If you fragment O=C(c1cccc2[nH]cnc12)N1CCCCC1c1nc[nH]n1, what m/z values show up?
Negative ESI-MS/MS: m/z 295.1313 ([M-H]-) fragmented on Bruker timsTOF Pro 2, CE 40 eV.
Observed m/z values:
- Abundant (over 30%): 160.0515 [C8H6N3O-] 142.0410 [C8H4N3-] 117.0463 [C7H5N2-]
- Less abundant (5 to 30%): 295.1300 [C15H15N6O-] 151.0989 [C7H11N4-] 115.0292 [C7H3N2-]
- Low abundance (up to 5%): 134.0719 [C7H8N3-]
Collision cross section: 165.3
